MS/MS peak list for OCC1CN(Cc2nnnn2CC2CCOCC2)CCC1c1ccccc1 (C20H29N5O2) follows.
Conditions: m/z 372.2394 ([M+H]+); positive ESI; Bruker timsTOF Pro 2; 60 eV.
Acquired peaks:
74.0609:258 C3H8NO+
91.0546:505 C7H7+
100.0762:383 C5H10NO+
115.0548:390 C9H7+
117.0703:212 C9H9+
128.0626:999 C10H8+
143.0861:240 C11H11+
204.1388:271 C13H18NO+
